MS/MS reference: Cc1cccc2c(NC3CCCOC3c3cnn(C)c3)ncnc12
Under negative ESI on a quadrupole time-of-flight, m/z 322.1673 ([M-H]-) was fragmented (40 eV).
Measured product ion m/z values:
mz,intensity
81.046,72
131.061,326
141.046,325
143.060,25
156.056,41
157.077,143
158.073,999
171.092,31
182.072,33
184.089,150
185.106,37
210.103,136
237.115,42
292.156,35
322.167,161
CCS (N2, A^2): 181.8
